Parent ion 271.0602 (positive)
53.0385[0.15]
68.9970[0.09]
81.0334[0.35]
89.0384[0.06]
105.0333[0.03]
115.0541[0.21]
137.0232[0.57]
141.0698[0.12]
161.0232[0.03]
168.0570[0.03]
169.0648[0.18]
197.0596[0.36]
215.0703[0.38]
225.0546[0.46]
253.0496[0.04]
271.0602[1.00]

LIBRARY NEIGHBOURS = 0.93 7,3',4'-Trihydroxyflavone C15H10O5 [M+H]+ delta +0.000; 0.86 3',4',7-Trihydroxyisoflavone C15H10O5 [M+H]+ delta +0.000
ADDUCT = [M+H]+
FORMULA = C15H10O5
NP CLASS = Shikimates and Phenylpropanoids / Flavonoids / Aurones
SMILES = O=C1C(=Cc2ccc(O)c(O)c2)Oc2cc(O)ccc21
NAME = Sulfuretin
INSTRUMENT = Orbitrap ID-X, MSn scans merged into one pseudo-MS2
COLLISION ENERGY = stepped or merged NCE 20/40/45/60
